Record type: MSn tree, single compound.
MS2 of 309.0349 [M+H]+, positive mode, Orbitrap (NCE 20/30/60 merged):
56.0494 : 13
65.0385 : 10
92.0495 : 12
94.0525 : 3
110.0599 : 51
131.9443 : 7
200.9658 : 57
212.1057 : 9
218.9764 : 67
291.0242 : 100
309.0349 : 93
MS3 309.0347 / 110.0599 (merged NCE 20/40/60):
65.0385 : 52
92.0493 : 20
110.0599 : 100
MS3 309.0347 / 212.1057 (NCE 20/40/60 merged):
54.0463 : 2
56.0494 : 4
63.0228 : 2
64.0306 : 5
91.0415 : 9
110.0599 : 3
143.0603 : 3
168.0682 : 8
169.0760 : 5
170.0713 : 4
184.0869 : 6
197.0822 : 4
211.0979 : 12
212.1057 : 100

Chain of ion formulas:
C12H14BrN4O+, minus BrH2O gives C12H12N4+
FORMULA	C12H13BrN4O
SMILES	Cc1c(Br)c(C(=O)NCc2ccccn2)nn1C
